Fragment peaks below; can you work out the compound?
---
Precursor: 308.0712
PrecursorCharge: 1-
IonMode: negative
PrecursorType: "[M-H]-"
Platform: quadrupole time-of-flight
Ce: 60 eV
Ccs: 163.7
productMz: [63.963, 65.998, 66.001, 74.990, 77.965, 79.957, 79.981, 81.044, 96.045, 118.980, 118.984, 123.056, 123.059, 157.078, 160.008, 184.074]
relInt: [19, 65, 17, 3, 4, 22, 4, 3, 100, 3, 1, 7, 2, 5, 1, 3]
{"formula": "C13H15N3O4S", "groups": "amide, sulfonamide, benzene ring", "name": "2-(3,5-dimethyl-1,2-oxazole-4-sulfonamido)-2-phenylacetamide", "smiles": "Cc1noc(C)c1S(=O)(=O)NC(C(N)=O)c1ccccc1"}
